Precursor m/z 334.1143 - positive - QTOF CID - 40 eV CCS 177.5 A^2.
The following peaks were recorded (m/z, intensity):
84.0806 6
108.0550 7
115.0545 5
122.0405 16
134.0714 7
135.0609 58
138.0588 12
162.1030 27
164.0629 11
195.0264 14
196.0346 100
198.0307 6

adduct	[M+H]+
formula	C15H16FN5OS
smiles	CC(C)(C)c1nc(CSc2nnc(-c3ccccc3F)[nH]2)no1
